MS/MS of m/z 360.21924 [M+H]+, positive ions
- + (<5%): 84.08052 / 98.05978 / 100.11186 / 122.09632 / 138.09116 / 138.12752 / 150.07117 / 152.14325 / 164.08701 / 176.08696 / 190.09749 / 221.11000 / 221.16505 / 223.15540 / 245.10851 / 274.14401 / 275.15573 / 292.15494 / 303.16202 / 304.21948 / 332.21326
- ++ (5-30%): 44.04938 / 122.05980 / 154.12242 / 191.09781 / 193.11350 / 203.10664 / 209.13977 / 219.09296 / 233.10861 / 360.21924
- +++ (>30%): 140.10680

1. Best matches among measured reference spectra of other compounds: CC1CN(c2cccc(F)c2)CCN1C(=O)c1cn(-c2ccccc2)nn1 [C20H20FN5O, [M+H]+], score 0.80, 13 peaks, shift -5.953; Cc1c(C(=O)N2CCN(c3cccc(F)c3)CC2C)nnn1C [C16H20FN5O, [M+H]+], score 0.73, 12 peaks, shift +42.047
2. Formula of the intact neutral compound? C19H26FN5O
3. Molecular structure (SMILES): CC(C)CCn1cc(C(=O)N2CCN(c3cccc(F)c3)CC2C)nn1
4. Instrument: Orbitrap ID-X
5. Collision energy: NCE 20
